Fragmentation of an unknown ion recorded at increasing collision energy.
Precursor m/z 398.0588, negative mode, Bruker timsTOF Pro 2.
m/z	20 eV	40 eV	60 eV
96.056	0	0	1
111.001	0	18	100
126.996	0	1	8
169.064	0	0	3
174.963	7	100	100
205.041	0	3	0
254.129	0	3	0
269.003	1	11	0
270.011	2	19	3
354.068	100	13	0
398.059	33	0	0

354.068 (C15H17ClN3O3S-) is most intense at low collision energy but is overtaken by 174.963 (C6H4ClO2S-) at high collision energy.
{"adduct": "[M-H]-", "formula": "C16H18ClN3O5S", "smiles": "Cc1c(NS(=O)(=O)c2ccc(C(=O)O)cc2Cl)cnn1C1CCOCC1"}
